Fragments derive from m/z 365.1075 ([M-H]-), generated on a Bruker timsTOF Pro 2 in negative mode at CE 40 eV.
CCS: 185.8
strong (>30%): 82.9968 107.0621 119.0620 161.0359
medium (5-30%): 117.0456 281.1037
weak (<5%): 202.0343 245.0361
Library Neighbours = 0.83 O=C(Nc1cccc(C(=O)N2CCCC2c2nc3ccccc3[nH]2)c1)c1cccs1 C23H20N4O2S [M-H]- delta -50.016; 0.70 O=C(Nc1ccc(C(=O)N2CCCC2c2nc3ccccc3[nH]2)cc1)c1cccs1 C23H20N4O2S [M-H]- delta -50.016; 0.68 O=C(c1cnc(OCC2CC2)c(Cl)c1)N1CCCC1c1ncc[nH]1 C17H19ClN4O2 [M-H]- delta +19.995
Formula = C19H18N4O2S
Fragments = 281.1037 C15H13N4O2-, 161.0359 C8H5N2O2-, 119.0620 C7H7N2-, 107.0621 C6H7N2-, 82.9968 C4H3S-
Rdbe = 13
Smiles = O=C(Nc1cccc(C(=O)N2CCCC2c2ncc[nH]2)c1)c1cccs1
